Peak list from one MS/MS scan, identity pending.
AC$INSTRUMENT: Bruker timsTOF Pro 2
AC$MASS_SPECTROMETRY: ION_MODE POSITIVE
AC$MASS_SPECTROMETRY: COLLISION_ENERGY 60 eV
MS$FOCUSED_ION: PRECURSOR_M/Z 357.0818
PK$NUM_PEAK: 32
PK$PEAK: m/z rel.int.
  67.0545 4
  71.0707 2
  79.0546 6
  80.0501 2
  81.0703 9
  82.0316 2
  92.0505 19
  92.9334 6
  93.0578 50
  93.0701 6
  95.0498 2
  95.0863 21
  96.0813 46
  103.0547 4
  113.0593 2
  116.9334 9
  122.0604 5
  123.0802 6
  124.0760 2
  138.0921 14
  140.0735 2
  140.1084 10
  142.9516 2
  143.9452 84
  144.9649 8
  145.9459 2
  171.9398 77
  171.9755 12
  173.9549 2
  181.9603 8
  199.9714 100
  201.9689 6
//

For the [M+H]+ case the neutral comes to 357.0818 - 1.0073 = 356.0745 Da.
Allowing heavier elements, C15H21BrN2O3 fits at +2.7 ppm (RDBE 6).
Taking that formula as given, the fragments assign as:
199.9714 C7H7BrNO+, loss of C8H15NO2
171.9398 C5H3BrNO+, loss of C10H19NO2
143.9452 C4H3BrN+, loss of C11H19NO3
96.0813 C6H10N+, loss of C9H12BrNO3
95.0863 C7H11+, loss of C8H11BrN2O3
93.0578 C6H7N+, loss of C9H15BrNO3
92.0505 C6H6N+, loss of C9H16BrNO3
Pieces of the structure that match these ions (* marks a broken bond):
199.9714 *C(=O)c1cc(Br)cn1CC
171.9398 *C(=O)c1cc(Br)cn1*
143.9452 *c1cc(Br)cn1*
96.0813 *CC1CCCN(*)C1
What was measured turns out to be CCn1cc(Br)cc1C(=O)N1CCCC(CCC(=O)O)C1, i.e. C15H21BrN2O3.
